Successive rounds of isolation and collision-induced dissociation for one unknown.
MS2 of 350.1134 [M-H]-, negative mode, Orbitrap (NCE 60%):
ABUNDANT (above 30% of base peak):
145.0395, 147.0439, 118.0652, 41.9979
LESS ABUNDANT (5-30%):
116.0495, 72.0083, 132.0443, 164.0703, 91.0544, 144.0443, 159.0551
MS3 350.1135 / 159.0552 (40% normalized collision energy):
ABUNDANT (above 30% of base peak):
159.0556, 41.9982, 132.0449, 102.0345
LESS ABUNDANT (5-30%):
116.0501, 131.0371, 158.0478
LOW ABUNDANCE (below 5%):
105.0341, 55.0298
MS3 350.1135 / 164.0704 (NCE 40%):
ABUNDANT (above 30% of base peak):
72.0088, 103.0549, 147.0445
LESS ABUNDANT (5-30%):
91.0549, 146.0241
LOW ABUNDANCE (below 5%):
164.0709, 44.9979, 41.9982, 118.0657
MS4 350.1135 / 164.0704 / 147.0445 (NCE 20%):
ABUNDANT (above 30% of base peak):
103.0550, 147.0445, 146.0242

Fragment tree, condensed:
C19H16N3O4-, minus C10H9NO3 gives C9H7N2O-
{"formula": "C19H17N3O4", "smiles": "O=C(Cn1ncc2ccccc2c1=O)NC(Cc1ccccc1)C(=O)O"}
